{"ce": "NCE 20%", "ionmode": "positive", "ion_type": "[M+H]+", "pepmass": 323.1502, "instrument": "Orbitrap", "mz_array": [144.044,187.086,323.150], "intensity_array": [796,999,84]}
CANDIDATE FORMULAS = C18H18N4O2 (-0.2 ppm), C13H21F3N4S (-3.0 ppm), C15H19FN4O3 (-3.7 ppm), C15H24F2O3S (+4.7 ppm); 21 CHNOPSFCl formulas within 5 ppm
FORMULA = C18H18N4O2
FRAGMENTS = 187.086 C11H11N2O+, 144.044 C9H6NO+
RDBE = 12
SMILES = C(=O)(NCCn1cnc(C2CC2)cc1=O)c1ccc2cc[nH]c2c1
